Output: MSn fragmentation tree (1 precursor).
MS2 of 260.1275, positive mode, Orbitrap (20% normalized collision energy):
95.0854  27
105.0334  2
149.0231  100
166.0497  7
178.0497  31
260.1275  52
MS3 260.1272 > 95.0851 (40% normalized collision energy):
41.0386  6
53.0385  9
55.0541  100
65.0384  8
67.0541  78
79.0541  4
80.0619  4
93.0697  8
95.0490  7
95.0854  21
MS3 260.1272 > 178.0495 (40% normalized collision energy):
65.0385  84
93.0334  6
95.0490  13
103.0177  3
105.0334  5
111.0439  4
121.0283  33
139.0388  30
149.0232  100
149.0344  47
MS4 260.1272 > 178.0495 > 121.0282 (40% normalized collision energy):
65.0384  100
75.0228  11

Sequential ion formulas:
C15H18NO3+ -(C8H7NO3)-> C7H11+
C15H18NO3+ -(C6H10)-> C9H8NO3+ -(C2H3NO)-> C7H5O2+
What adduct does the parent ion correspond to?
[M+H]+
What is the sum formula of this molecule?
C15H17NO3
Enter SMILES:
CC1(C)C2CN(C(=O)c3ccc(C(=O)O)cc3)CC21
